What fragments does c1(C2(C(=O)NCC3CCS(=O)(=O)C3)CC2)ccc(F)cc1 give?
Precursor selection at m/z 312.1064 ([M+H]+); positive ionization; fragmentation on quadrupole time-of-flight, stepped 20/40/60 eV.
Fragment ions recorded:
HIGH (above 30% of base peak): 115.0546 [C9H7+],135.0610 [C9H8F+] | MID (5-30%): 109.0450 [C7H6F+],133.0452 [C9H6F+],163.0561 [C10H8FO+],312.1069 [C15H19FNO3S+]
Ion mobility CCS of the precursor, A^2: 170.3
